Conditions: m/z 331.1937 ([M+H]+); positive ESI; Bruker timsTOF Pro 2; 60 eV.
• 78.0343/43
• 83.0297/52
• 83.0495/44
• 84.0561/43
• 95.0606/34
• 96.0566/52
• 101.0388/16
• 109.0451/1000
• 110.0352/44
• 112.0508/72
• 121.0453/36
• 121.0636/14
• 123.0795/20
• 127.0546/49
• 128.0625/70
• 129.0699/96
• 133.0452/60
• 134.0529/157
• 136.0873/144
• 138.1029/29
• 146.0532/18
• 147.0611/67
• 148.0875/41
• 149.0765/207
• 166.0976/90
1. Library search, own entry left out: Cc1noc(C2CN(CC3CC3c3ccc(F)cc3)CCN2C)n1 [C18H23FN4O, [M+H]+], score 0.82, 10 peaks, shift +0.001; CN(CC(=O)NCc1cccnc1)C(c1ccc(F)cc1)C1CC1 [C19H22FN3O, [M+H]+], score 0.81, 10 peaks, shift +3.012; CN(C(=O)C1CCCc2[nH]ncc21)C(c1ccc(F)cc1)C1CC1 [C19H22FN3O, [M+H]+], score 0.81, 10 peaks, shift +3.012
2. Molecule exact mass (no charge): 330.1856
3. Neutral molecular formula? C18H23FN4O
4. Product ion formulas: 166.0976 C8H12N3O+; 149.0765 C10H10F+; 147.0611 C10H8F+; 136.0873 C7H10N3+; 134.0529 C9H7F+; 129.0699 C10H9+; 112.0508 C4H6N3O+; 109.0451 C7H6F+
5. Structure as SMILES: Fc1ccccc1C1CC(NCC2CCOC2c2nnc(C)[nH]2)C1
